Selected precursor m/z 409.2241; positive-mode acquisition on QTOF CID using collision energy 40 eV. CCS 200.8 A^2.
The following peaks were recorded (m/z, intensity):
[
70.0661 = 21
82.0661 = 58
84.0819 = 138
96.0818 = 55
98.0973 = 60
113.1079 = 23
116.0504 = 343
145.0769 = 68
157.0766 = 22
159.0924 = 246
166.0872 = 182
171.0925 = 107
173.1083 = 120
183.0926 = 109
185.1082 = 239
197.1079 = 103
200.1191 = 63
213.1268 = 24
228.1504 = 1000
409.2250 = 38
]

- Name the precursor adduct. [M+H]+
- Exact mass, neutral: 408.2161
- Composition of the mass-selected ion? C23H29N4O3+
- Which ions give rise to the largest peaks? 228.1504 C14H18N3+; 159.0924 C10H11N2+; 116.0504 C8H6N+
- Peak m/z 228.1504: C14H18N3+
- Seeing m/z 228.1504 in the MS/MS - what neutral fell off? C9H11NO3
- Give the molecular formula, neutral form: C23H28N4O3
- Sum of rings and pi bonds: 12
- What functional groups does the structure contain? amide, methoxy, tertiary amine, nitrile, benzene ring
- Write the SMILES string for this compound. COc1ccc(NC(=O)CN2CCCN(Cc3ccc(C#N)cc3)CC2)cc1OC
